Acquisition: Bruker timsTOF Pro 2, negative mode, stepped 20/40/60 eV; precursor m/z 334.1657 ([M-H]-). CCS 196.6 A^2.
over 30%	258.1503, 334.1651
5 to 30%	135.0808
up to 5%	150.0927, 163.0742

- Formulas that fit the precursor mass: C18H25NO5 (-0.9 ppm), C19H26FNOS (+3.2 ppm), C19H21N5O (-4.9 ppm); 29 CHNOPSFCl formulas within 10 ppm
- Empirical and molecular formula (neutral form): C18H25NO5
- Ion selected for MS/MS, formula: C18H24NO5-
- Product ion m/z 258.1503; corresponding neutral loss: C2H4O3
- What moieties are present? carboxylic acid; amide; methoxy; benzene ring; piperidine
- Can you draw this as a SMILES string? C1CN(C(=O)C(C)c2cccc(OC)c2)CCC1(COC)C(=O)O
- Identity: 4-(methoxymethyl)-1-[2-(3-methoxyphenyl)propanoyl]piperidine-4-carboxylic acid
